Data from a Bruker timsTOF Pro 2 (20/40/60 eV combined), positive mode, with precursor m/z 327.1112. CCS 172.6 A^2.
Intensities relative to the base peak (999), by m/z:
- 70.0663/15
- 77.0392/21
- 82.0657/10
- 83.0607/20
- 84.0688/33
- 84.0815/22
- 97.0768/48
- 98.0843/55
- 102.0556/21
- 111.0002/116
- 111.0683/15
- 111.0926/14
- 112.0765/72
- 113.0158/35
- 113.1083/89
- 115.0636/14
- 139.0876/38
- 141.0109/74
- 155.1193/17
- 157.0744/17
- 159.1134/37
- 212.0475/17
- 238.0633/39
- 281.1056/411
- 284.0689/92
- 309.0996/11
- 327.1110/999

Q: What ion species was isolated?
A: [M+H]+
Q: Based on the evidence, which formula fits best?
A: C15H19ClN2O4
Q: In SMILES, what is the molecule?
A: CC(C(=O)O)N1CCN(C(=O)COc2ccc(Cl)cc2)CC1
Q: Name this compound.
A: 2-{4-[2-(4-chlorophenoxy)acetyl]piperazin-1-yl}propanoic acid
